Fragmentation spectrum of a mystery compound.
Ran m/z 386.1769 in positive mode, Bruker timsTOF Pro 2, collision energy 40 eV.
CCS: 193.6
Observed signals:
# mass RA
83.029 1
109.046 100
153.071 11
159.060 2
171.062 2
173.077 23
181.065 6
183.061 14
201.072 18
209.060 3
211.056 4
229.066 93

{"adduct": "[M+H]+", "formula": "C22H24FNO4", "smiles": "CCOC(=O)C1CCN(C(=O)c2cccc(OCc3ccc(F)cc3)c2)CC1", "name": "ethyl 1-{3-[(4-fluorophenyl)methoxy]benzoyl}piperidine-4-carboxylate"}
